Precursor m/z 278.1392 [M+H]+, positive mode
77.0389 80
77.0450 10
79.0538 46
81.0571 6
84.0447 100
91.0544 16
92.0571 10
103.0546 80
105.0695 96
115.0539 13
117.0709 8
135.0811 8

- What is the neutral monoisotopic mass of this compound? 277.1314
- Which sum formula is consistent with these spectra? C15H19NO4
- Can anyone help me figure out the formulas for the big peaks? 105.0695 C8H9+, 84.0447 C4H6NO+, 77.0389 C6H5+
- Moieties: carboxylic acid, amide, benzene ring
- Assigned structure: Cc1ccc(C)c(OCC(=O)NC2CC(C(=O)O)C2)c1
- Molecule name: (1s,3s)-3-[2-(2,5-dimethylphenoxy)acetamido]cyclobutane-1-carboxylic acid
- MS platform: Bruker timsTOF Pro 2
- Energy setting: 60 eV
- CCS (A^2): 250.1
